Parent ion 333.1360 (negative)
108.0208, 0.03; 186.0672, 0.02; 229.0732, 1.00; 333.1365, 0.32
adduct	[M-H]-
neutral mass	334.1430
formula	C19H18N4O2
smiles	NC(=O)c1ccc(C(=O)Nc2ccnn2CCc2ccccc2)cc1
name	N1-[1-(2-phenylethyl)-1H-pyrazol-5-yl]benzene-1,4-dicarboxamide
instrument	Bruker timsTOF Pro 2
collision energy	20 eV
ccs	184.8
